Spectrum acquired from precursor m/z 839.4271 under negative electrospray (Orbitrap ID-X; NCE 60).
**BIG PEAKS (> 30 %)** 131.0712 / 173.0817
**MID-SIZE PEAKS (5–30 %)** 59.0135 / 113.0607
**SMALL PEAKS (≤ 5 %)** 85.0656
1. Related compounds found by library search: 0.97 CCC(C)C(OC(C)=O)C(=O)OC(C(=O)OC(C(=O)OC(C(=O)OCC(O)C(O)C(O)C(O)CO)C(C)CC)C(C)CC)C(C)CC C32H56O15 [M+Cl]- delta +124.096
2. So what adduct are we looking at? [M+HCOO]-
3. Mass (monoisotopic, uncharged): 794.4300
4. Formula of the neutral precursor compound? C38H66O17
5. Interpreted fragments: 173.0817 C8H13O4-; 131.0712 C6H11O3-; 113.0607 C6H9O2-
6. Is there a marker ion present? 59.0135 = acetate or sugar cross-ring ion
7. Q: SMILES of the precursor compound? OC(CO)C(O)C(O)C(O)COC(=O)C(OC(=O)C(OC(=O)C(OC(=O)C(OC(=O)C(OC(C)=O)C(C)CC)C(C)CC)C(C)CC)C(C)CC)C(C)CC
